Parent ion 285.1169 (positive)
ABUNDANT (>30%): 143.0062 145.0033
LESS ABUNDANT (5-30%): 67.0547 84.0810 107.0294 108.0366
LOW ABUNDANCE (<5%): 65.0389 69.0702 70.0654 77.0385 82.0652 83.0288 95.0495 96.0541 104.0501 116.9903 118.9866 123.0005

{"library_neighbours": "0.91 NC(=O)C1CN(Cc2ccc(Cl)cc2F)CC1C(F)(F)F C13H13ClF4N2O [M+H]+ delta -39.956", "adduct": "[M+H]+", "candidate_formulas": "C14H18ClFN2O (+1.6 ppm), C13H18FN2O2P (+2.2 ppm), C12H23ClFO2P (-4.2 ppm), C7H12F4N8 (-8.7 ppm); 29 CHNOPSFCl formulas within 10 ppm", "formula": "C14H18ClFN2O", "precursor_ion": "C14H19ClFN2O+", "fragments": "143.0062 C7H5ClF+; 108.0366 C7H5F+; 107.0294 C7H4F+; 84.0810 C5H10N+; 67.0547 C5H7+", "smiles": "CN(Cc1ccc(F)cc1Cl)C(=O)C1CCCC1N", "instrument": "Bruker timsTOF Pro 2", "collision_energy": "60 eV", "ccs": "163.9"}
